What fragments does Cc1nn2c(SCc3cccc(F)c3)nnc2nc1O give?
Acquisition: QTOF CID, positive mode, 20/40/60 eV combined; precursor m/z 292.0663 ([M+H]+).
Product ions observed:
mz,intensity,formula
109.045,100,C7H6F+
292.067,27,C12H11FN5OS+
83.029,14,
183.021,5,C5H5N5OS+
155.026,3,
84.986,2,
